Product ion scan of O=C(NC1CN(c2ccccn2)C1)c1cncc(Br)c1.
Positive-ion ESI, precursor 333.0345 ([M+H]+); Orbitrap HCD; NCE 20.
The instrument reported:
333.034 999 C14H14BrN4O+
315.024 46 C14H12BrN4+
133.075 233 C8H9N2+
107.060 44 C6H7N2+
